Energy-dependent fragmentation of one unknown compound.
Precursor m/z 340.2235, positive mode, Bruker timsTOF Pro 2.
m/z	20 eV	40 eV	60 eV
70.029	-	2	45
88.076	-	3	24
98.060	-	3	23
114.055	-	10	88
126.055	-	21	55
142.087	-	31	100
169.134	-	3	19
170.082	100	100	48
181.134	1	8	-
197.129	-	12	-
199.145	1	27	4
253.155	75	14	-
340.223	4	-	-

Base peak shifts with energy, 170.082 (C8H12NO3+) first, then 142.087 (C7H12NO2+) at the top of the ramp.
{"adduct": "[M+H]+", "fragments": "253.155 C13H21N2O3+; 199.145 C10H19N2O2+; 197.129 C10H17N2O2+; 170.082 C8H12NO3+; 169.134 C9H17N2O+; 142.087 C7H12NO2+; 126.055 C6H8NO2+; 114.055 C5H8NO2+", "formula": "C17H29N3O4", "smiles": "C1CN(C(=O)CCC(=O)N2CCN(CC(C)C)C(=O)C2C)CCO1"}
